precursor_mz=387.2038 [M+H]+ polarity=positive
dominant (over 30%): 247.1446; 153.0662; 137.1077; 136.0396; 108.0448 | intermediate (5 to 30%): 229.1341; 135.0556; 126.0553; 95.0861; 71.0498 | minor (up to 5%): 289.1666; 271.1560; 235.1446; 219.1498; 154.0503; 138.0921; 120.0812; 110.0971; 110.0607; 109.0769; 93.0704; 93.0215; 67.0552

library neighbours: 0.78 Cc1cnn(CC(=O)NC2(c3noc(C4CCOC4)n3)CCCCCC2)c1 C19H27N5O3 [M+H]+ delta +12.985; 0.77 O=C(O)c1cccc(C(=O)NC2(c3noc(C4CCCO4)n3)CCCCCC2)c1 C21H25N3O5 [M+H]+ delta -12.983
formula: C20H26N4O4
smiles: COc1ccnc(C(=O)NC2(c3noc(C4CCCO4)n3)CCCCCC2)c1
name: 4-methoxy-N-{1-[5-(oxolan-2-yl)-1,2,4-oxadiazol-3-yl]cycloheptyl}pyridine-2-carboxamide
instrument: Bruker timsTOF Pro 2
collision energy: 40 eV
ccs: 195.9
